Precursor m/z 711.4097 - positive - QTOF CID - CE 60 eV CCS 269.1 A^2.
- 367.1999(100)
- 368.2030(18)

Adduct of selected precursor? [2M+Na]+
Which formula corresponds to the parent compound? C20H28N2O3
